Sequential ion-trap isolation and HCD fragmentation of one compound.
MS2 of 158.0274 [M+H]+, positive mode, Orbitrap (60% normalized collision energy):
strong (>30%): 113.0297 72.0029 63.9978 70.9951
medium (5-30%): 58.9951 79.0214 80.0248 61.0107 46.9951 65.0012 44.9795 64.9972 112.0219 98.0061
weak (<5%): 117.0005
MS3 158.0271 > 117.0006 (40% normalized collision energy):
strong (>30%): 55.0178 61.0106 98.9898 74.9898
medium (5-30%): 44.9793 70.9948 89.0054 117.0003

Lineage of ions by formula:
C6H8NO2S+ -(C2H3N)-> C4H5O2S+
Formula: C6H7NO2S
Smiles: O=C(O)Cc1cnc(C)s1
